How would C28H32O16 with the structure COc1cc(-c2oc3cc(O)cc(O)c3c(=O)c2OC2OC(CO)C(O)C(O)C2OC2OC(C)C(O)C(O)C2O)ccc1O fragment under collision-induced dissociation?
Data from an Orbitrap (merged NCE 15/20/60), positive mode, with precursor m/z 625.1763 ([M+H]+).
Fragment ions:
57.0332 5 C3H5O+
69.0331 5 C4H5O+
71.0487 14 C4H7O+
85.0280 21 C4H5O2+
129.0542 9 C6H9O3+
153.0179 11 C7H5O4+
229.0496 4
257.0444 4 C14H9O5+
274.0475 5 C14H10O6+
285.0396 6 C15H9O6+
302.0421 17 C15H10O7+
317.0659 100 C16H13O7+
